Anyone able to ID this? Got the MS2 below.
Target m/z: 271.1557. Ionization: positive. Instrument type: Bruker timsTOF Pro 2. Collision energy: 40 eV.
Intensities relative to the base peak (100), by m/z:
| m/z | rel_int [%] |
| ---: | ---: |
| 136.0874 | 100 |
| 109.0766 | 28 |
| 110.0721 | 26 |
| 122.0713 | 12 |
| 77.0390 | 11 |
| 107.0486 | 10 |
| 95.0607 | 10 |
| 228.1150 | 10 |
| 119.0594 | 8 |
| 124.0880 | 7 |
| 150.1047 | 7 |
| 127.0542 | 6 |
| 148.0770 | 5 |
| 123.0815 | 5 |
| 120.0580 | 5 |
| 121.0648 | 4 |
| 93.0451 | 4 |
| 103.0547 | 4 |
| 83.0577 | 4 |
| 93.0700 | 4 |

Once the [M+H]+ adduct is accounted for, M = 271.1557 - 1.0073 = 270.1484 Da.
Mass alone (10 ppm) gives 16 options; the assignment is C15H18N4O, error +1.3 ppm, RDBE 9.
Main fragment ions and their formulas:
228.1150 C13H14N3O+, loss of C2H5N
136.0874 C7H10N3+, loss of C8H9NO
124.0880 C6H10N3+, loss of C9H9NO
122.0713 C6H8N3+, loss of C9H11NO
119.0594 C7H7N2+, loss of C8H12N2O
110.0721 C5H8N3+, loss of C10H11NO
107.0486 C7H7O+, loss of C8H12N4
95.0607 C5H7N2+, loss of C10H12N2O
77.0390 C6H5+, loss of C9H14N4O; phenyl
Interpreted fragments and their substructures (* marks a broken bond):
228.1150 *C(CN(*)c1ncncc1C)c1ccc(O)cc1
110.0721 *N(*)c1ncncc1C
107.0486 *C(*)c1ccc(O)cc1
95.0607 *c1ncncc1C
Result: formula C15H18N4O, SMILES Cc1cncnc1N1CCNC(c2ccc(O)cc2)C1
